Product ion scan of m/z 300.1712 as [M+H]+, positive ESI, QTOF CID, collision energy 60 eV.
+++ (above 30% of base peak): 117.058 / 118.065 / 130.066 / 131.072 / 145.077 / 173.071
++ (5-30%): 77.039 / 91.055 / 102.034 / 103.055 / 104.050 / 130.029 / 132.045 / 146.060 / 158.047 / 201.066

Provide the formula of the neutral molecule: C17H21N3O2. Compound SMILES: Cc1c[nH]c(=O)n1-c1ccc(C(=O)N2CCCCCC2)cc1.
